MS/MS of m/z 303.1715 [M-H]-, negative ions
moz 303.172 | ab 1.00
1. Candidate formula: C17H24N2O3
2. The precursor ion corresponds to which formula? C17H23N2O3-
3. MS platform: Orbitrap ID-X
4. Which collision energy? NCE 20
